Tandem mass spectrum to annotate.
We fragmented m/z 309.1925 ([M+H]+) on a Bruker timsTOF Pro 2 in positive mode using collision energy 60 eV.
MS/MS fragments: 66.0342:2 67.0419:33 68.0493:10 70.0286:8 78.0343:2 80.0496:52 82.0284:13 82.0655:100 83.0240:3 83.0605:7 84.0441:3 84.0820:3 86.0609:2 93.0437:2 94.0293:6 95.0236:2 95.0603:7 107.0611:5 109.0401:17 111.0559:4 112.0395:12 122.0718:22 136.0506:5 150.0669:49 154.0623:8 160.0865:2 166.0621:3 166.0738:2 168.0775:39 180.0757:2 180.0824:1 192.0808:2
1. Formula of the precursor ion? C15H25N4O3+
2. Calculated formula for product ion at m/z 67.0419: C4H5N+
3. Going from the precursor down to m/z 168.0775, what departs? C8H15NO
4. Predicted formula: C15H24N4O3
5. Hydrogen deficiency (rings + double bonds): 6
6. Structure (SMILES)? CCOC(=O)c1cnc(N(C)C2CCN(OC)CC2)nc1C
7. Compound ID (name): ethyl 2-[(1-methoxypiperidin-4-yl)(methyl)amino]-4-methylpyrimidine-5-carboxylate
